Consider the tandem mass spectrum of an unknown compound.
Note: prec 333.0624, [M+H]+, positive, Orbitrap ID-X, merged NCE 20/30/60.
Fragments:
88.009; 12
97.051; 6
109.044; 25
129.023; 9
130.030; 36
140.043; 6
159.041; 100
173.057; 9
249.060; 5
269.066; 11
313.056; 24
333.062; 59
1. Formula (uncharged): C12H11F3N4O2S
2. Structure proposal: COC(=O)Nc1nc(SCc2cccc(C(F)(F)F)c2)n[nH]1
